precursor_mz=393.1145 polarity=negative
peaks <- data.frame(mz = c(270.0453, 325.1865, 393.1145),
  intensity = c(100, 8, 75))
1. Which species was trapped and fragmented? [M-H]-
2. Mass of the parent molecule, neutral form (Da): 394.1208
3. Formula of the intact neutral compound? C18H20ClFN4O3
4. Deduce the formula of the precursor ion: C18H19ClFN4O3-
5. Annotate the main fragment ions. 270.0453 C11H10ClFN3O2-
6. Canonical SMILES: O=C(NC1CC(=O)N(C2CC2)C1)NC1CCN(c2ccc(F)c(Cl)c2)C1=O
7. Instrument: Orbitrap ID-X
8. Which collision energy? NCE 20
